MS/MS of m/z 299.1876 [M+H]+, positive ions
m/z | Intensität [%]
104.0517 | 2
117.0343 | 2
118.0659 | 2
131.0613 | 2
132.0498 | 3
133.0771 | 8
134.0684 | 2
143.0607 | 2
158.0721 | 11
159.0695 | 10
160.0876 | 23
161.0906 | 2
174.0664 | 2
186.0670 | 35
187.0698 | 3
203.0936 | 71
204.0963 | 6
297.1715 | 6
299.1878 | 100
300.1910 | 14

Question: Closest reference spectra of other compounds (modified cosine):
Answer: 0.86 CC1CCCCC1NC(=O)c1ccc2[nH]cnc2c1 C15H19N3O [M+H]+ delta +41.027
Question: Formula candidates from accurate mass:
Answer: C17H22N4O (+3.2 ppm), C17H30S2 (+4.8 ppm), C16H26O5 (+7.7 ppm), C14H26N4OS (-8.1 ppm), C14H28F2O2S (+8.4 ppm); 16 CHNOPSFCl formulas within 10 ppm
Question: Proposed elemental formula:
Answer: C17H22N4O
Question: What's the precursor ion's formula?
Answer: C17H23N4O+
Question: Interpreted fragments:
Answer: 203.0936 C10H11N4O+; 186.0670 C10H8N3O+; 160.0876 C9H10N3+
Question: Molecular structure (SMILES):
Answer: Cc1cc(-n2cncn2)ccc1C(=O)NC1CCCC1(C)C
Question: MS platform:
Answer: Bruker timsTOF Pro 2
Question: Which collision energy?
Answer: 40 eV
Question: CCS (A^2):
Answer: 188.3
